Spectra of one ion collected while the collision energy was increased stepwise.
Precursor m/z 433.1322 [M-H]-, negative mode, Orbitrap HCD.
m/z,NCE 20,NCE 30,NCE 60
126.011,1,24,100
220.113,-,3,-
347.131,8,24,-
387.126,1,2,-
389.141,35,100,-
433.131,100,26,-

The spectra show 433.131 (C25H22ClN2O3-) as the strongest signal at low energy, with 126.011 (C6H5ClN-) taking its place at high energy.
{"fragments": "389.141 C24H22ClN2O-, 347.131 C22H20ClN2-, 126.011 C6H5ClN-", "formula": "C25H23ClN2O3", "smiles": "CC(=O)N1c2ccc(-c3ccc(C(=O)O)cc3)cc2C(Nc2ccc(Cl)cc2)CC1C"}
